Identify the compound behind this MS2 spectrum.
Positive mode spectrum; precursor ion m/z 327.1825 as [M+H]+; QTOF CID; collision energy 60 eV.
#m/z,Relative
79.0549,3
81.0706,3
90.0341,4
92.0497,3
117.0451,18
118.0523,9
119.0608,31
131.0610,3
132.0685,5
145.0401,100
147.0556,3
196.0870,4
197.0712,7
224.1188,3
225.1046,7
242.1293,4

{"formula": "C18H22N4O2", "groups": "amide; pyridine", "smiles": "C=CCNC(=O)C1(NC(=O)c2c[nH]c3ncccc23)CCCCC1"}
